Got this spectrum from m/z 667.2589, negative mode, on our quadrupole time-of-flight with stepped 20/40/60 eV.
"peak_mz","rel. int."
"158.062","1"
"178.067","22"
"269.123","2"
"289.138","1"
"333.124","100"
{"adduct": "[2M-H]-", "neutral_mass": "334.1329", "formula": "C17H19FN2O4", "groups": "carboxylic acid; amide; lactam; benzene ring; aryl fluoride", "smiles": "O=C(NC(C)(C(=O)O)C1CC1)c1cc(N2CCCC2=O)ccc1F"}
